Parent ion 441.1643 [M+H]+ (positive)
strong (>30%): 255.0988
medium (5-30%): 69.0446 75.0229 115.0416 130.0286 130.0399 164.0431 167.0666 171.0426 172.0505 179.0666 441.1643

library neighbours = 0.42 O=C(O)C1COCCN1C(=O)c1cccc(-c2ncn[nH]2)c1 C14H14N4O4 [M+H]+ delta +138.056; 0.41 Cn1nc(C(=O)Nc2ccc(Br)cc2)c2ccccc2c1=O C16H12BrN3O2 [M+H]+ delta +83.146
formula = C22H19F3N6O
fragments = 255.0988 C12H11N6O+, 179.0666 C11H9F2+, 130.0286 C8H4NO+
groups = benzene ring; pyrrolidine; trifluoromethyl
smiles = Cn1c(-c2n[nH]c(=O)c3ccccc23)nnc1N1CCC(c2ccc(C(F)(F)F)cc2)C1
instrument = Orbitrap ID-X, MSn scans merged into one pseudo-MS2
collision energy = NCE 20/40/60 merged
